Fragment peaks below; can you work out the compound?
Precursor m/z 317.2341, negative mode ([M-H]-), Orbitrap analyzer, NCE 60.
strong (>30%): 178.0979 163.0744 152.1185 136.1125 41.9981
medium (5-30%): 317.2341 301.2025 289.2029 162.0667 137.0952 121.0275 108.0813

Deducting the [M-H]- adduct from the precursor gives 317.2341 + 1.0073 = 318.2414 Da.
4 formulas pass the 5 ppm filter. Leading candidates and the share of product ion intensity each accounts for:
C18H38S2 -0.4 ppm, 3%
C18H30N4O -1.8 ppm, 100%
C11H27FN10 +3.0 ppm, 34%
The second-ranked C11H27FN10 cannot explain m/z 41.9981, whereas C18H30N4O assigns it as CNO-.
On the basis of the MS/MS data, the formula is C18H30N4O (-1.8 ppm; 6 rings and double bonds).
Fragment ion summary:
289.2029 C16H25N4O-, loss of ethylene (C2H4)
178.0979 C9H12N3O-, loss of C9H17N
163.0744 C8H9N3O-, loss of C10H20N
162.0667 C8H8N3O-, loss of C10H21N
152.1185 C8H14N3-, loss of C10H15NO
136.1125 C9H14N-, loss of C9H15N3O
41.9981 CNO-, loss of C17H29N3; cyanate
Substructure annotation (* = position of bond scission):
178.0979 *C(=O)Nc1cc(C(C)(C)C)nn1C
152.1185 *Nc1cc(C(C)(C)C)nn1C
136.1125 *N1CCC(C)C2(CCC2)C1
All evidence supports C18H30N4O with the connectivity C1CC(C)C2(CCC2)CN1C(=O)Nc1cc(C(C)(C)C)nn1C.
